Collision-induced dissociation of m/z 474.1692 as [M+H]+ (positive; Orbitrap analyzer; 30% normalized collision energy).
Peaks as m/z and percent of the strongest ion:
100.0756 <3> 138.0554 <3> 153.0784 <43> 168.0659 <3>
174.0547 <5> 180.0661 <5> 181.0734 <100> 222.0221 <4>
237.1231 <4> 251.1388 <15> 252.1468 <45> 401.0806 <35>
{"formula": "C23H27N3O6S", "smiles": "CCN(CC)C(=O)c1cc(NS(=O)(=O)c2ccc3[nH]c(=O)cc(C)c3c2)c(OC)c(OC)c1"}
